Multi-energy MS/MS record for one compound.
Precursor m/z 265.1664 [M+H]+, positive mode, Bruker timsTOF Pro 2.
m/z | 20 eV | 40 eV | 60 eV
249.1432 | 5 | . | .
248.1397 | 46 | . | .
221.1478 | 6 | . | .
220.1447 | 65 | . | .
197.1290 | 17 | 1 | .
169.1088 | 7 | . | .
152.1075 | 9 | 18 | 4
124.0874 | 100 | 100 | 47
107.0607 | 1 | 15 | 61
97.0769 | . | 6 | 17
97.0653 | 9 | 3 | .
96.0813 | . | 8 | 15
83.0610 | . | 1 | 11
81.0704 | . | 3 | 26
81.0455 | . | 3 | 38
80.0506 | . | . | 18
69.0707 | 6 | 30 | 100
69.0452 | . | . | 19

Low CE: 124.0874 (C6H10N3+) most intense. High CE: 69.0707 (C5H9+) most intense.
FRAGMENTS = 248.1397 C13H18N3O2+, 220.1447 C12H18N3O+, 197.1290 C10H17N2O2+, 152.1075 C9H14NO+, 124.0874 C6H10N3+, 107.0607 C6H7N2+, 97.0769 C5H9N2+, 96.0813 C6H10N+
FORMULA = C13H20N4O2
SMILES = CC(Cn1cccn1)(NC(=O)C1CCCC1)C(N)=O
